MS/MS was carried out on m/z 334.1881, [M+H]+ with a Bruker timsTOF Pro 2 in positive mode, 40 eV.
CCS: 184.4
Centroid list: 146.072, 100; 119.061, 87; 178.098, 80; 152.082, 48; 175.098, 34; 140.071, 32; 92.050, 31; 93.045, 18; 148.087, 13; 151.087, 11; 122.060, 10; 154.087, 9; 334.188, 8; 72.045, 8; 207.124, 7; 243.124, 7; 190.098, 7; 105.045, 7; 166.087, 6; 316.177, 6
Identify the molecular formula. C16H23N5O3
Candidate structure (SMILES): COCc1cc(N2CC(N3CC(C(=O)N(C)C)CC3=O)C2)ncn1
